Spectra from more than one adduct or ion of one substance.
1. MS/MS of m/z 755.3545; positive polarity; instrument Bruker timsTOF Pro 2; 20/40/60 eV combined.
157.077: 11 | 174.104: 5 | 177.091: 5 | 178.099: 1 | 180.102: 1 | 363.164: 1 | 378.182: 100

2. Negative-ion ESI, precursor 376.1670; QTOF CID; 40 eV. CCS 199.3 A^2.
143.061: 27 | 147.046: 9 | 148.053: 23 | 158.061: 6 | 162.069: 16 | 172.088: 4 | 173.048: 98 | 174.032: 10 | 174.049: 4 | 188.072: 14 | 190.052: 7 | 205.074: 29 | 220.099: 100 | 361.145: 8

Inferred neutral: 377.1736 from 755.3545 as [2M+H]+, 377.1743 from 376.1670 as [M-H]-
Formula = C22H23N3O3
Fragments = from the [2M+H]+ precursor, 378.182 C22H24N3O3+, 177.091 C11H13O2+, 174.104 C10H12N3+, 157.077 C10H9N2+
Smiles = COc1ccc(OC)c(C2CC2C(=O)NCc2ncc(-c3ccccc3)[nH]2)c1
